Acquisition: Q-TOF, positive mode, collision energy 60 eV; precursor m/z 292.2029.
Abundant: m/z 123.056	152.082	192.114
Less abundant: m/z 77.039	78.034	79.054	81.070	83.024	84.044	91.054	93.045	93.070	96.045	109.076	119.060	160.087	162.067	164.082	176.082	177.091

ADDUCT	[M+H]+
CANDIDATE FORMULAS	C9H25N9S (+0.9 ppm), C14H30NO3P (-2.4 ppm), C15H30ClNO2 (-3.0 ppm), C16H25N3O2 (+3.3 ppm), C11H23F2N7 (-9.2 ppm); 9 CHNOPSFCl formulas within 10 ppm
FORMULA	C16H25N3O2
FRAGMENTS	192.114 C10H14N3O+, 162.067 C8H8N3O+, 152.082 C7H10N3O+, 123.056 C6H7N2O+, 93.045 C5H5N2+, 91.054 C7H7+, 79.054 C6H7+, 77.039 C6H5+
NAME	2-[1-(4-methoxy-6-methylpyrimidin-2-yl)pyrrolidin-2-yl]cyclohexan-1-ol
SMILES	COc1cc(C)nc(N2CCCC2C2CCCCC2O)n1
